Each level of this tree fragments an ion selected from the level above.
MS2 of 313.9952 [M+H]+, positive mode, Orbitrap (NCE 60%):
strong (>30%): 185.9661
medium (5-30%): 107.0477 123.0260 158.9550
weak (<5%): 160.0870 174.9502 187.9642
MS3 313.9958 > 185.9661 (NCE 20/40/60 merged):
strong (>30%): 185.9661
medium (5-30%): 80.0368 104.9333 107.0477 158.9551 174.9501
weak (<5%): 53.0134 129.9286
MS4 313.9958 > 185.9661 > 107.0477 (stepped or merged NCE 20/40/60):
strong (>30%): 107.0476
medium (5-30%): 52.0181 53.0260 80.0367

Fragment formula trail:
C11H13BrN3OS+ -(C6H8OS)-> C5H5BrN3+ -(Br)-> C5H5N3+
Question: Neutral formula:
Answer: C11H12BrN3OS
Question: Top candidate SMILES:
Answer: OC(CCNc1ncc(Br)cn1)c1ccsc1
